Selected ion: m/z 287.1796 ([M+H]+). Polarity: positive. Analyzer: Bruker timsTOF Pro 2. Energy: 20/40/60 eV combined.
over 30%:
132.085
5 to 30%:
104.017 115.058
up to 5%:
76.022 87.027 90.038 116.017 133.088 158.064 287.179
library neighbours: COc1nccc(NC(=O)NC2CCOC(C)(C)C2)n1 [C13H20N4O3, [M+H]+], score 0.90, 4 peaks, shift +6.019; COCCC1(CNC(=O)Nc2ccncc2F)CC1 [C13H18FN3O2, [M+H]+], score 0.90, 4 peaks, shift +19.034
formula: C14H26N2O2S
smiles: CC1CC(NC(=O)N2CCSCCC2C)CC(C)O1
